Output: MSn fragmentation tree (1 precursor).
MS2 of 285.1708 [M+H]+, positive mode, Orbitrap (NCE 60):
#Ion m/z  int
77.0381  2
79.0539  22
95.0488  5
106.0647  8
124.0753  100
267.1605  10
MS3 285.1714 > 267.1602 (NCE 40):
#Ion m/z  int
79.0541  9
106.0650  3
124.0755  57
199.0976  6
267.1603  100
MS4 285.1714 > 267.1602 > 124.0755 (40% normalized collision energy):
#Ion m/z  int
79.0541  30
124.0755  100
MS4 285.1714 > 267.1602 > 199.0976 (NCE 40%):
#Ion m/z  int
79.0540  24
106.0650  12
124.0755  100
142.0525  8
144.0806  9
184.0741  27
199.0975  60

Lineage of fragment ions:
C16H21N4O+ -(H2O)-> C16H19N4+ -(C5H8)-> C11H11N4+
Formula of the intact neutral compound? C16H20N4O. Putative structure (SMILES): CCc1ccnc(C(=O)Nc2cc(C3CCCC3)[nH]n2)c1.
